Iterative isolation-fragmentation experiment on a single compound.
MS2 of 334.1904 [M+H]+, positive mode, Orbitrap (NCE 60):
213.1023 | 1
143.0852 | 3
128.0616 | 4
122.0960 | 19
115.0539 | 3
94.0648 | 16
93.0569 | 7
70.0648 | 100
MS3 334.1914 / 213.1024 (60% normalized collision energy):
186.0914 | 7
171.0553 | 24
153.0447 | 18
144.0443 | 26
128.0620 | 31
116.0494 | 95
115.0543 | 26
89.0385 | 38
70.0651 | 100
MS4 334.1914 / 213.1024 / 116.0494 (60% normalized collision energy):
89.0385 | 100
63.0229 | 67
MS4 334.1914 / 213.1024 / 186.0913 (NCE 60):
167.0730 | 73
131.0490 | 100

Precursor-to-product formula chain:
C21H24N3O+, minus C8H11N gives C13H13N2O+, minus C5H7NO gives C8H6N+
C21H24N3O+, minus C8H11N gives C13H13N2O+, minus CHN gives C12H12NO+
Formula: C21H23N3O
Structure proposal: CCc1ccc(NC(=O)N2CCCC2C(C#N)c2ccccc2)cc1
